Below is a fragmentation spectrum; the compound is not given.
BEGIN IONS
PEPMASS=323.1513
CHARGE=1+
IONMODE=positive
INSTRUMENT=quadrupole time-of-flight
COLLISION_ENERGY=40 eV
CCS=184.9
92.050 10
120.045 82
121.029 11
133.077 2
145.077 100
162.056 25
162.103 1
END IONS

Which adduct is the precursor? [M+H]+
Neutral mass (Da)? 322.1430
Report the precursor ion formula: C18H19N4O2+
What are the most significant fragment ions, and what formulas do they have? 162.056 C9H8NO2+; 145.077 C9H9N2+; 120.045 C7H6NO+; 92.050 C6H6N+
m/z 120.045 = C7H6NO+
Precursor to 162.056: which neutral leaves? C9H11N3
Assigned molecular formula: C18H18N4O2
Ring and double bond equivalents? 12
Groups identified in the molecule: amide, benzene ring, imidazole
Identify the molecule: N-[2-(1H-1,3-benzodiazol-2-yl)ethyl]-4-acetamidobenzamide
Best-matching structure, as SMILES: CC(=O)Nc1ccc(C(=O)NCCc2nc3ccccc3[nH]2)cc1
